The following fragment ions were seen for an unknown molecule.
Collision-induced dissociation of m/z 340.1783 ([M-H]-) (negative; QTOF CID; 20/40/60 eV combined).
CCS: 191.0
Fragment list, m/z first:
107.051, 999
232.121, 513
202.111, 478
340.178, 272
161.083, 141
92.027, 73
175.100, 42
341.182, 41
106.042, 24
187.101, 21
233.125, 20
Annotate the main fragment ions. 232.121 C11H14N5O-; 202.111 C10H12N5-; 175.100 C9H11N4-; 161.083 C8H9N4-; 107.051 C7H7O-. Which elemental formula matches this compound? C18H23N5O2. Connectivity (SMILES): Cc1cccc(OCC(O)CNc2cc(C(C)C)nc3ncnn23)c1.
